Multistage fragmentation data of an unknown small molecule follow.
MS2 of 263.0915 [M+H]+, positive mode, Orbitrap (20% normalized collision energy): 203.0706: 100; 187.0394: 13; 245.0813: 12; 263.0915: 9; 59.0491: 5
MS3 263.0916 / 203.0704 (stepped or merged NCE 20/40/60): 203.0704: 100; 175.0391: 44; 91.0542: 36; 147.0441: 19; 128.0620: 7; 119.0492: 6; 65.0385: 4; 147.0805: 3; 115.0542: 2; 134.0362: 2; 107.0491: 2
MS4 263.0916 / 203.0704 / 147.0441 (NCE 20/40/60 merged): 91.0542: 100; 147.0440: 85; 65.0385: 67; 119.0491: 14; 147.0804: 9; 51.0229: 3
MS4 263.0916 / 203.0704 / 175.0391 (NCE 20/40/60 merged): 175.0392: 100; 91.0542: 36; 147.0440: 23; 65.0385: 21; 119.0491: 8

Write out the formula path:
C14H15O5+, minus C2H4O2 gives C12H11O3+, minus C3H4O gives C9H7O2+
C14H15O5+, minus C2H4O2 gives C12H11O3+, minus C2H4 gives C10H7O3+
Formula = C14H14O5
Np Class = Shikimates and Phenylpropanoids / Coumarins
Smiles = CC1(C)Oc2ccc3ccc(=O)oc3c2C(O)C1O
Name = Khellactone
Main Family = Apiaceae
